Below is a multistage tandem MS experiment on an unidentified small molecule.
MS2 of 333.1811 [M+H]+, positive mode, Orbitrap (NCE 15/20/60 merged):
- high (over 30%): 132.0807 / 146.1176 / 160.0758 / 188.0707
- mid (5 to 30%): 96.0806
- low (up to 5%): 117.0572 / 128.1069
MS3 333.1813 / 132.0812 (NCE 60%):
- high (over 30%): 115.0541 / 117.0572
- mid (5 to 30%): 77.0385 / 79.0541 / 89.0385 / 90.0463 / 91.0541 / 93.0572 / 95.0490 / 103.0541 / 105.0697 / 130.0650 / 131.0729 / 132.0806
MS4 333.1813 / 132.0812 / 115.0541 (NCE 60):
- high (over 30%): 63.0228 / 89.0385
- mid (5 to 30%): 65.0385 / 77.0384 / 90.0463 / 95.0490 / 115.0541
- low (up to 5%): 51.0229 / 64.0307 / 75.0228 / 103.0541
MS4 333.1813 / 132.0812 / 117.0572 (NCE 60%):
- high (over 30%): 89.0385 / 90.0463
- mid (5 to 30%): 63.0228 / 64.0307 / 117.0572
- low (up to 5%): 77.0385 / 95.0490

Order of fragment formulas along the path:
C18H25N2O4+, minus C9H15NO4 gives C9H10N+, minus H3N gives C9H7+
C18H25N2O4+, minus C9H15NO4 gives C9H10N+, minus CH3 gives C8H7N+
Neutral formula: C18H24N2O4
SMILES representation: C1CN(C(=O)CN2C(=O)CCc3ccccc32)CCC1(O)COC
Which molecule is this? 1-{2-[4-hydroxy-4-(methoxymethyl)piperidin-1-yl]-2-oxoethyl}-1,2,3,4-tetrahydroquinolin-2-one
